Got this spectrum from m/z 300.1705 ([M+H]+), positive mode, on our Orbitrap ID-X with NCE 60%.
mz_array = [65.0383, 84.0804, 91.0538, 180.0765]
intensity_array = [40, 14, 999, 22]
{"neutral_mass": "299.1634", "candidate_formulas": "C17H21N3O2 (-0.5 ppm), C8H23FN7O2P (-0.9 ppm), C12H21F4N3O (+3.8 ppm); 12 CHNOPSFCl formulas within 5 ppm", "formula": "C17H21N3O2", "fragments": "91.0538 C7H7+, 65.0383 C5H5+", "smiles": "Cn1c(=O)cc(N2CCCCC2)n(Cc2ccccc2)c1=O"}
